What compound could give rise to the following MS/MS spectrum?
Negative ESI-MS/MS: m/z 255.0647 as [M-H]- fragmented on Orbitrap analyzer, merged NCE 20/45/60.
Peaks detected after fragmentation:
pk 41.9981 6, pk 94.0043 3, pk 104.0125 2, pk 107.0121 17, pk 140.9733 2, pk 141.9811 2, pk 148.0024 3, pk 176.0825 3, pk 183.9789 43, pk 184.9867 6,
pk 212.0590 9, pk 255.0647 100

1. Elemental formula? C10H13ClN4O2
2. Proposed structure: CCCCCn1c(=O)[nH]c(=O)c2[nH]c(Cl)nc21
